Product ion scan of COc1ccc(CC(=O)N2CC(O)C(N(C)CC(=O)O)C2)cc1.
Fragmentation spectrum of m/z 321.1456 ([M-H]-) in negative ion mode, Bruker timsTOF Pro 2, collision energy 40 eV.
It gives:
# s, 30-100%
106.042 127.087 132.021 147.045 173.093
# m, 5-30%
84.010 88.040 121.065 133.030 173.099
# w, 0-5%
206.083 262.128
